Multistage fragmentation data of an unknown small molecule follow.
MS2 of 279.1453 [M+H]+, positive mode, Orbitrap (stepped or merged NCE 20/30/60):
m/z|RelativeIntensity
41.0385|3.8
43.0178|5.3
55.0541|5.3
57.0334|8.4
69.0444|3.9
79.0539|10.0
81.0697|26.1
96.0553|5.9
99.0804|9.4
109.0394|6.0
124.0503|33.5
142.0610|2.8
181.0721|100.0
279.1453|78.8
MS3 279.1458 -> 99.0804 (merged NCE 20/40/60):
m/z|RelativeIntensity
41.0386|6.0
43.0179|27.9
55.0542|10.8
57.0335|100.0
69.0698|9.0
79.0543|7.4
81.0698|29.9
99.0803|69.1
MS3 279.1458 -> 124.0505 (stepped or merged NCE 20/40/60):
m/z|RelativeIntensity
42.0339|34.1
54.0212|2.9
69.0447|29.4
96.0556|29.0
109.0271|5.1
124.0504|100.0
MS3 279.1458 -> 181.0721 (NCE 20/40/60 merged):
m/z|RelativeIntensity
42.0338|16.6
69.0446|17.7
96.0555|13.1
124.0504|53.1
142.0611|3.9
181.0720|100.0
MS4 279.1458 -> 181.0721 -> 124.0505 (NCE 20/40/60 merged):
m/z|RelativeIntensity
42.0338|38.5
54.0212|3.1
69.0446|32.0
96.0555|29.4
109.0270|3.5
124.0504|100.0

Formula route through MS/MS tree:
C13H19N4O3+ -(C7H8N4O2)-> C6H11O+
C13H19N4O3+ -(C6H10O)-> C7H9N4O2+ -(C2H3NO)-> C5H6N3O+
formula	C13H18N4O3
smiles	Cn1c(=O)c2c(ncn2CC2CCCOC2)n(C)c1=O
